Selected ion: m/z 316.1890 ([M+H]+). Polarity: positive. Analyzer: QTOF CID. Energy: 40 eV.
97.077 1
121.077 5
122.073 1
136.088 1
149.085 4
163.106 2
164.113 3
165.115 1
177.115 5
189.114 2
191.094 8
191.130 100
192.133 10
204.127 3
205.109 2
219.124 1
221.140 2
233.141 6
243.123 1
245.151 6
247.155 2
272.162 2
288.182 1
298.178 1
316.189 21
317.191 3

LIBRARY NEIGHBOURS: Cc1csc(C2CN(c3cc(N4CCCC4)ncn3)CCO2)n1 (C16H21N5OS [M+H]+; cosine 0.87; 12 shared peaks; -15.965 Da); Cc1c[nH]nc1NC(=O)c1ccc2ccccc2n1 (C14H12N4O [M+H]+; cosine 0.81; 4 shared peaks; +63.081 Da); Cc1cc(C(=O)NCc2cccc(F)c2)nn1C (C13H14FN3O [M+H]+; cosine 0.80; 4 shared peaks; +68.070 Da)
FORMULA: C15H21N7O
FRAGMENTS: 233.141 C12H17N4O+, 191.130 C10H15N4+, 191.094 C9H11N4O+, 177.115 C9H13N4+
SMILES: Cc1n[nH]c(C2CN(c3cc(N4CCCC4)ncn3)CCO2)n1
